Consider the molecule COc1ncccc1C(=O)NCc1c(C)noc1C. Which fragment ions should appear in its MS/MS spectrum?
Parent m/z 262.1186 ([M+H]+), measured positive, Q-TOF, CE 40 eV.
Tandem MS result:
68.050|20
78.034|28
80.050|14
82.066|9
106.029|7
108.045|9
110.061|11
136.040|100
